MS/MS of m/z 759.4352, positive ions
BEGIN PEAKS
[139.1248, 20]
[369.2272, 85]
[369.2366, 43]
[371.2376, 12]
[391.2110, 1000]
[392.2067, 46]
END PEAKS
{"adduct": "[2M+Na]+", "formula": "C21H28N4O2", "fragments": "391.2110 C21H28N4NaO2+", "name": "1-(butan-2-yl)-N-{5-[(cyclopropylmethyl)carbamoyl]-2-methylphenyl}-5-methyl-1H-pyrazole-4-carboxamide", "smiles": "CCC(C)n1ncc(C(=O)Nc2cc(C(=O)NCC3CC3)ccc2C)c1C", "instrument": "Bruker timsTOF Pro 2", "collision_energy": "40 eV", "ccs": "287.8"}
